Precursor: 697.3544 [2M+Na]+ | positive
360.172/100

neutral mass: 337.1824
formula: C17H27N3O2S
fragments: 360.172 C17H27N3NaO2S+
instrument: Bruker timsTOF Pro 2
collision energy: 40 eV
ccs: 265.4
